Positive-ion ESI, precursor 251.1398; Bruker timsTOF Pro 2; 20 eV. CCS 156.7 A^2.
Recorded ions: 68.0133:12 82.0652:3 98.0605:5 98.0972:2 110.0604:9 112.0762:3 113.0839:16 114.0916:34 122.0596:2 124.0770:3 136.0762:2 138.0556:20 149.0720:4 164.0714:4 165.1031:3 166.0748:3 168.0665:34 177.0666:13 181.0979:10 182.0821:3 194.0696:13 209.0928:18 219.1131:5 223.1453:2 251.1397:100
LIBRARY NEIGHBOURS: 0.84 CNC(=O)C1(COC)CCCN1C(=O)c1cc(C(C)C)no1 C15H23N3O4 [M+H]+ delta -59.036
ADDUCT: [M+H]+
FORMULA: C13H18N2O3
FRAGMENTS: 219.1131 C12H15N2O2+; 209.0928 C10H13N2O3+; 194.0696 C9H10N2O3+; 181.0979 C9H13N2O2+; 177.0666 C9H9N2O2+; 138.0556 C7H8NO2+; 110.0604 C6H8NO+; 68.0133 C3H2NO+
SMILES: CCN(C)CC(=O)Nc1ccc2c(c1)OCCO2
